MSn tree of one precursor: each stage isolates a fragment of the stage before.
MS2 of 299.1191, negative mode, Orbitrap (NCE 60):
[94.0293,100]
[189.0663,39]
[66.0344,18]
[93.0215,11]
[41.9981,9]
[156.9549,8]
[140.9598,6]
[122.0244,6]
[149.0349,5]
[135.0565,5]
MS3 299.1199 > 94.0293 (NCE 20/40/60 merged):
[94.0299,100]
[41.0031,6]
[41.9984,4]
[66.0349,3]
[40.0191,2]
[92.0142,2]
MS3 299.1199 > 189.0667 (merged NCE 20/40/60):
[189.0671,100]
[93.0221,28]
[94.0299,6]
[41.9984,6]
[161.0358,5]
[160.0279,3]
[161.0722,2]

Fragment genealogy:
C17H16FN2O2- -(C12H12FNO)-> C5H4NO-
C17H16FN2O2- -(C7H7F)-> C10H9N2O2-
Question: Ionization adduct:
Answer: [M-H]-
Question: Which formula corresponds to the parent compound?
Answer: C17H17FN2O2
Question: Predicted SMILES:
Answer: O=c1cc(C(=O)N2CCC(Cc3ccc(F)cc3)C2)cc[nH]1
